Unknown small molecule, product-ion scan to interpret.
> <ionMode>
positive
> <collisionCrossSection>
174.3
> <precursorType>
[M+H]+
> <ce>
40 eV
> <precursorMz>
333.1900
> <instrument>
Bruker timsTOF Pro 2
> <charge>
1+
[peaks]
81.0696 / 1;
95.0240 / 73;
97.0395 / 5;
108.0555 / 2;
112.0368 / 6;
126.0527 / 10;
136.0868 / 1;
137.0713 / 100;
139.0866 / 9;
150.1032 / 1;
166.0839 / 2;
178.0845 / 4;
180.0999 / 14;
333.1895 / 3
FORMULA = C15H23F3N4O
SMILES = CC(C)n1ccc(C(=O)NCC2CCCN(CC(F)(F)F)C2)n1
